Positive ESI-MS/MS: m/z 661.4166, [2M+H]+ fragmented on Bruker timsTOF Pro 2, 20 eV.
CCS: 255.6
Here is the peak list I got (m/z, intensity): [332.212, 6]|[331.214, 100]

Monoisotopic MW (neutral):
330.2056
Which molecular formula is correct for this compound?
C18H26N4O2
Identify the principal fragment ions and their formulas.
331.214 C18H27N4O2+
